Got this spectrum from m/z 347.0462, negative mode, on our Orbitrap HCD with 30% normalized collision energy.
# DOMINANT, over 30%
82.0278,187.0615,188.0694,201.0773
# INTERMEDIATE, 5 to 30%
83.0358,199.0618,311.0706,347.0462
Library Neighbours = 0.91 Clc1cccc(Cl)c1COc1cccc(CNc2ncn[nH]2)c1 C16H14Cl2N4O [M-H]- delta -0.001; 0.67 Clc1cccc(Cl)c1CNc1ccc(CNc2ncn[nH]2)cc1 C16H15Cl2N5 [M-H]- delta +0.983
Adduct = [M-H]-
Candidate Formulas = C14H18ClO6P (+1.5 ppm), C16H14Cl2N4O (-2.8 ppm), C13H17ClN2O5S (-3.4 ppm), C7H15ClF2N8S2 (+4.9 ppm); 68 CHNOPSFCl formulas within 5 ppm
Formula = C16H14Cl2N4O
Rdbe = 11
Groups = benzene ring, aryl chloride
Smiles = Clc1ccc(COc2cccc(CNc3ncn[nH]3)c2)c(Cl)c1
